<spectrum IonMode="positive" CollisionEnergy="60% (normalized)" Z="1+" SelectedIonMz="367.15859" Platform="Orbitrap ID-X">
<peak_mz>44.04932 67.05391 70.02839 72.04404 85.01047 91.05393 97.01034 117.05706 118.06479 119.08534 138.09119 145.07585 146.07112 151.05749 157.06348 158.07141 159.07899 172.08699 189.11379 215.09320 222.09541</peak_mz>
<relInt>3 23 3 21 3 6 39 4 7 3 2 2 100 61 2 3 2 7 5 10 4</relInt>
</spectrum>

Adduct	[M+H]+
Neutral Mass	366.1514
Precursor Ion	C20H23N4OS+
Fragments	151.05749 C9H11S+, 146.07112 C8H8N3+, 97.01034 C5H5S+, 72.04404 C3H6NO+, 67.05391 C5H7+
Formula	C20H22N4OS
Rdbe	12
Groups	amide; pyridine; thiophene; pyrazole
Smiles	C(Cn1cc(-c2cccnc2)cn1)NC(=O)C1(c2cccs2)CCCC1
